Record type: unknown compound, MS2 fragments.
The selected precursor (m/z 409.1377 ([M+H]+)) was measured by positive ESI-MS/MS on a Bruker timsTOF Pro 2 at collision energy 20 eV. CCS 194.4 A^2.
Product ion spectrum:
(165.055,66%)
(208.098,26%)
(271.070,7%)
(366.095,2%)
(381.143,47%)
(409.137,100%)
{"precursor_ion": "C20H20F3N2O4+", "fragments": "381.143 C19H20F3N2O3+; 271.070 C12H10F3N2O2+", "formula": "C20H19F3N2O4", "rdbe": "11", "groups": "amide, lactam, methoxy, benzene ring, piperazine, trifluoromethyl", "smiles": "COc1ccc(C(=O)N2CCNC(=O)C2c2ccc(C(F)(F)F)cc2)cc1OC"}
